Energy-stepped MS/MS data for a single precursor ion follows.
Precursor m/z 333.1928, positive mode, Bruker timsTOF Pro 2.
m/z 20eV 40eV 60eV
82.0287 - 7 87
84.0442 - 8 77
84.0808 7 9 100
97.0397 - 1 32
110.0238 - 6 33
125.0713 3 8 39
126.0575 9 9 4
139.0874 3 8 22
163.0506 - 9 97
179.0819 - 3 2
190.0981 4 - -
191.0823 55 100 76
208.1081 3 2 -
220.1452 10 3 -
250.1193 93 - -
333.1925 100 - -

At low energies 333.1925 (C17H25N4O3+) dominates the spectrum; 84.0808 (C5H10N+) does so at high energies.
Adduct	[M+H]+
Fragments	220.1452 C12H18N3O+; 191.0823 C10H11N2O2+; 163.0506 C8H7N2O2+; 139.0874 C7H11N2O+; 125.0713 C6H9N2O+; 110.0238 C5H4NO2+; 97.0397 C4H5N2O+; 84.0808 C5H10N+
Formula	C17H24N4O3
Smiles	CC(=O)N1CC(C(=O)N2CCCCC2c2nnc(C3CCC3)o2)C1
